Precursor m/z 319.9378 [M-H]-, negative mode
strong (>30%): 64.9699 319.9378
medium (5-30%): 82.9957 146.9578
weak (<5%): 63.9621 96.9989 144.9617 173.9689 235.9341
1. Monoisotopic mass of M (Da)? 320.9452
2. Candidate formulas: C11H9Cl2NO2S2 (-0.3 ppm), C9H3Cl2F2N5S (-1.1 ppm), C6H6ClF2N3O4S2 (-1.7 ppm), C8H4ClN3O7S (-2.4 ppm); 21 CHNOPSFCl formulas within 5 ppm
3. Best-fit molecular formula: C11H9Cl2NO2S2
4. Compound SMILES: O=S(=O)(NCc1ccc(Cl)cc1Cl)c1cccs1
5. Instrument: Orbitrap ID-X
6. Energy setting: NCE 20/45/60 merged
